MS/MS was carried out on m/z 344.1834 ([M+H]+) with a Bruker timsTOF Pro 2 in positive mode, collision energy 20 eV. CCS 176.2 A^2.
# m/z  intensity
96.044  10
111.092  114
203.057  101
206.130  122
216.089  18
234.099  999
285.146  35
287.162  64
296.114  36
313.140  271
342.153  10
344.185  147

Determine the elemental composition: C16H21N7O2
What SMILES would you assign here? Cc1nn(C)c(C)c1C1C(Nc2cncc(C(N)=O)n2)CC(=O)N1C
Which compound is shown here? 6-{[(2S,3R)-1-methyl-5-oxo-2-(1,3,5-trimethyl-1H-pyrazol-4-yl)pyrrolidin-3-yl]amino}pyrazine-2-carboxamide
